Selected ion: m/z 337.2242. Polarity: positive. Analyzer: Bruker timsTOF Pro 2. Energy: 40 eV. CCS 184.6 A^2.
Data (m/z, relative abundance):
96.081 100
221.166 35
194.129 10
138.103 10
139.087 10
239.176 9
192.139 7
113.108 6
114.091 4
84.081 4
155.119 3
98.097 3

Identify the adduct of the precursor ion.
[M+H]+
Which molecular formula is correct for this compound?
C17H28N4O3
Any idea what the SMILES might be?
CCc1nc(CN2CCCC(NC(=O)CC3(O)CCCC3)C2)no1
